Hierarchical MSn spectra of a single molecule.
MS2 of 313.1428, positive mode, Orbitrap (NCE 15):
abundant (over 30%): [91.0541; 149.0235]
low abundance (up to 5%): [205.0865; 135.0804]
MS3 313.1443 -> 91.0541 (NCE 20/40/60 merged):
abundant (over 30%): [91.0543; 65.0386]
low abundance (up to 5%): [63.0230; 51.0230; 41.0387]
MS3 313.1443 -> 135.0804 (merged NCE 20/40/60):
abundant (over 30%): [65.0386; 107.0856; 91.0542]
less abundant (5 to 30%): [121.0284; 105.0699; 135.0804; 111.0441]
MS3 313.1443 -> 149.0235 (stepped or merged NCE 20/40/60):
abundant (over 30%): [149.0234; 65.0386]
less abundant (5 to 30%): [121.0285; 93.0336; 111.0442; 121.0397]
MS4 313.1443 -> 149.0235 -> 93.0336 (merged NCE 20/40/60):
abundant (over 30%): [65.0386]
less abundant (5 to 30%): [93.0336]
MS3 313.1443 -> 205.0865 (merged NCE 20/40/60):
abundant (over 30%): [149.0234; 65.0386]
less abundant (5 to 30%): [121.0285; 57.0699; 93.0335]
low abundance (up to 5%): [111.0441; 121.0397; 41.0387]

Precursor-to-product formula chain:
C19H21O4+ -(C12H14O4)-> C7H7+
C19H21O4+ -(C10H10O3)-> C9H11O+
C19H21O4+ -(C11H16O)-> C8H5O3+ -(C2O2)-> C6H5O+
C19H21O4+ -(C7H8O)-> C12H13O3+
1. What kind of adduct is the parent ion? [M+H]+
2. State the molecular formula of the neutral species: C19H20O4
3. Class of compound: Benzoic acids and derivatives
4. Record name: Benzyl butyl phthalate
5. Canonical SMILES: CCCCOC(=O)c1ccccc1C(=O)OCc1ccccc1
